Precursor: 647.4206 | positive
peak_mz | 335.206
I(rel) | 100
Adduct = [2M+Na]+
Formula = C15H28N4O3
Precursor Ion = C30H56N8NaO6+
Fragments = 335.206 C15H28N4NaO3+
Instrument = Bruker timsTOF Pro 2
Collision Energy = 20 eV
Ccs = 247.8
